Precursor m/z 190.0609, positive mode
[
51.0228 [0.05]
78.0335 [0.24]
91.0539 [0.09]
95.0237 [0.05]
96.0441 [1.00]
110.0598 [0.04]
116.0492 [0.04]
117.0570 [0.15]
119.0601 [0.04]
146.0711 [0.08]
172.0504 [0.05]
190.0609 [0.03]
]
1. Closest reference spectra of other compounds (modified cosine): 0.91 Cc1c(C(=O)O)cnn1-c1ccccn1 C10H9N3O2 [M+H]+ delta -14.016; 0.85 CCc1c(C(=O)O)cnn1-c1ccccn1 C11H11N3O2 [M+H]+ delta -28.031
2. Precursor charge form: [M+H]+
3. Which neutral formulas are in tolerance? C9H7N3O2 (-1.1 ppm), C6H11ClF3N (+2.2 ppm)
4. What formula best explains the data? C9H7N3O2
5. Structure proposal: c1c(C(=O)O)cnn1-c1ccccn1
6. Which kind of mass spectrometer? Orbitrap ID-X
7. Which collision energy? 45% (normalized)
